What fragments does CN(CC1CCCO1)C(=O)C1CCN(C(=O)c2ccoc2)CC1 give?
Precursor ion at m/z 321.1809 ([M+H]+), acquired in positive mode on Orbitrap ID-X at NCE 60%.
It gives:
```text
67.0540/5
70.0649/2
85.0645/6
95.0125/100
98.0962/2
116.1068/6
124.0391/2
178.0863/4
```
